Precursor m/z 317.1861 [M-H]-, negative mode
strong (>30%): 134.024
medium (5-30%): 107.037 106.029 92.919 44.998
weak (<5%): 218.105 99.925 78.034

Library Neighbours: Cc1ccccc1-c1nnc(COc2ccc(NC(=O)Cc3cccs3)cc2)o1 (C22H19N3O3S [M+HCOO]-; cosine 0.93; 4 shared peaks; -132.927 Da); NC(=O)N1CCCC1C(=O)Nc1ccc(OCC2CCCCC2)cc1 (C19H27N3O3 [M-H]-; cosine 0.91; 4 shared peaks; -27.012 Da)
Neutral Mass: 318.1943
Candidate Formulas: C13H27ClN6O (-0.3 ppm), C8H24F2N8O3 (-1.8 ppm), C18H26N2O3 (-3.0 ppm); 9 CHNOPSFCl formulas within 5 ppm
Formula: C18H26N2O3
Precursor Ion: C18H25N2O3-
Fragments: 134.024 C7H4NO2-; 107.037 C6H5NO-; 106.029 C6H4NO-; 78.034 C5H4N-
Smiles: C1CC(C(=O)Nc2ccc(OCC)cc2)CCN1C(=O)CCC
Instrument: Orbitrap ID-X
Collision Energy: NCE 60
